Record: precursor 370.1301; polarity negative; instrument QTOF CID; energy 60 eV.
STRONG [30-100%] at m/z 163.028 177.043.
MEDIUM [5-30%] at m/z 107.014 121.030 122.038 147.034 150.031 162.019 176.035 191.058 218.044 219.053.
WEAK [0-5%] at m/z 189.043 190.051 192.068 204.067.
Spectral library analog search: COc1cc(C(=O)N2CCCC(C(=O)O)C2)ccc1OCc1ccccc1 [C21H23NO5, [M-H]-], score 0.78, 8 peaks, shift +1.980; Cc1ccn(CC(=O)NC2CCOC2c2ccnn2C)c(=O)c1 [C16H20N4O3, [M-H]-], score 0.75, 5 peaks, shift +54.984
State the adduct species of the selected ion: [M-H]-
Anyone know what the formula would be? C20H21NO6
double_bond_equivalents: 11
Compound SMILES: COc1cc(C(=O)N2CCOC(C(=O)O)C2)ccc1OCc1ccccc1
Any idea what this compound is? 4-[4-(benzyloxy)-3-methoxybenzoyl]morpholine-2-carboxylic acid
